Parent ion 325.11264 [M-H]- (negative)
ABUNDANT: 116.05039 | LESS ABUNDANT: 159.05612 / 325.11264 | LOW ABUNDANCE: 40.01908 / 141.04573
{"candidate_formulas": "C9H19F5N4OS (-0.2 ppm), C17H18N4OS (-0.7 ppm), C11H17F3N4O4 (-0.8 ppm), C12H21F2N2O4P (-2.4 ppm), C14H19FN4O2S (-4.2 ppm); 26 CHNOPSFCl formulas within 5 ppm", "formula": "C17H18N4OS", "precursor_ion": "C17H17N4OS-", "fragments": "159.05612 C9H7N2O-; 141.04573 C9H5N2-; 116.05039 C8H6N-", "groups": "amide; benzene ring; indole; piperidine; thiazole", "smiles": "O=C(NC1CCN(c2nccs2)CC1)c1ccc2cc[nH]c2c1", "instrument": "Orbitrap ID-X, MSn scans merged into one pseudo-MS2", "collision_energy": "NCE 20/40/60 merged"}
